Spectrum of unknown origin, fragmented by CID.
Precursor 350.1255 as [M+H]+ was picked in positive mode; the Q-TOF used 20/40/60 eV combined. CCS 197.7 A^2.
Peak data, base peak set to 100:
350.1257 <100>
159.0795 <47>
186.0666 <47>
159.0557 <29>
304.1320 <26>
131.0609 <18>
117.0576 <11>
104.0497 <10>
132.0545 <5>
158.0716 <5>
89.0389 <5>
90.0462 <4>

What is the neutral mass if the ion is [M+H]+? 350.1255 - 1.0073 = 349.1182 Da.
A 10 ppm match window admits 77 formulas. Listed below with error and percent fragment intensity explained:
C15H16FN5O4 -1.2 ppm, 100%
C18H15N5O3 +2.1 ppm, 100%
C16H20N3O4P -2.6 ppm, 100%
C17H20ClN3O3 -3.1 ppm, 100%
C12H16N9O2P +5.1 ppm, 100%
Parsimony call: C18H15N5O3 (+2.1 ppm, RDBE 14) beats C15H16FN5O4, which covers the fragments equally but needs more heteroatom kinds.
Assign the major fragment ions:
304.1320 C18H16N4O+, loss of a nitro radical (NO2)
186.0666 C10H8N3O+, loss of C8H8N2O2
159.0557 C9H7N2O+, loss of C9H9N3O2
131.0609 C8H7N2+, loss of C10H9N3O3
117.0576 C8H7N+, loss of C10H9N4O3
Substructure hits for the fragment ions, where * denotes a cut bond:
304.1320 *c1ccc2c(c1)CCN2C(=O)c1ccc(-n2cncn2)c(C)c1
186.0666 *C(=O)c1ccc(-n2cncn2)c(C)c1
117.0576 *c1ccc2c(c1)CCN2*
Confirmed: Cc1cc(C(=O)N2CCc3cc([N+](=O)[O-])ccc32)ccc1-n1cncn1 (C18H15N5O3).
